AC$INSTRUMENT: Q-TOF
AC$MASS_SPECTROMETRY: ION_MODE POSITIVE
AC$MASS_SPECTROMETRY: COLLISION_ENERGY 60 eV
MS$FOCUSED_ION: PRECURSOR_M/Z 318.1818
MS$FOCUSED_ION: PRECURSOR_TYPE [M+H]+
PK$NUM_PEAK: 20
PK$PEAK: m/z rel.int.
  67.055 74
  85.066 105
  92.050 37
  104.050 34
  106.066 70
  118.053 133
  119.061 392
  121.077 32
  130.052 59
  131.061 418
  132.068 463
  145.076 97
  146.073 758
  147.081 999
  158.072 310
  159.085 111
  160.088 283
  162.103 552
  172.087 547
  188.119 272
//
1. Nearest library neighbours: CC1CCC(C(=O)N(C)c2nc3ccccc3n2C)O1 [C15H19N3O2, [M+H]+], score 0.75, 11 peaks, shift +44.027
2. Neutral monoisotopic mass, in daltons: 317.1739
3. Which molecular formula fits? C17H23N3O3
4. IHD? 8
5. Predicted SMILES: n1(C)c(N(C)C(=O)C(C)OCC2CCCO2)nc2ccccc21
6. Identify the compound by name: N-methyl-N-(1-methyl-1H-1,3-benzodiazol-2-yl)-2-[(oxolan-2-yl)methoxy]propanamide
